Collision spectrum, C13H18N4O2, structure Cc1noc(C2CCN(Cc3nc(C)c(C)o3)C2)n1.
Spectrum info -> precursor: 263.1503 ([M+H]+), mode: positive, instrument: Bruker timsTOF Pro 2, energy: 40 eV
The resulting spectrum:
69.0341/5;69.0453/12 "C3H5N2+";82.0656/20 "C5H8N+";83.0244/3 "C3H3N2O+";83.0498/3;110.0604/100 "C6H8NO+";125.0713/4 "C6H9N2O+";154.0979/2 "C7H12N3O+";166.0978/36 "C8H12N3O+"
Ion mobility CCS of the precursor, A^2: 158.4
